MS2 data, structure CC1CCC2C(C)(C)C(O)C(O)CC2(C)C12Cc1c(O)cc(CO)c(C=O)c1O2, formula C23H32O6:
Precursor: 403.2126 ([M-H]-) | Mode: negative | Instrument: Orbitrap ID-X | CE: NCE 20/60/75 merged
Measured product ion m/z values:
122.037:5 123.045:8 137.024:5 150.032:5 151.040:32 179.035:27 180.043:8 403.210:100
